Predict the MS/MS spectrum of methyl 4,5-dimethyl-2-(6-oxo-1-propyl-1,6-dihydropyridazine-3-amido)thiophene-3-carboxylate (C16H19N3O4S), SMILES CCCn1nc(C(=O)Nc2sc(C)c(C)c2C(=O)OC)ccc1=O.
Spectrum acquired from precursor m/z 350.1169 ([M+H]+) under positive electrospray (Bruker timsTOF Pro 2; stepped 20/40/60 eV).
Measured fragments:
       mz    I(rel)
-------------------
 123.0198       191
 180.0124       403
 248.0411        91
 276.0447       819
 318.0920      1000
 350.1179       132
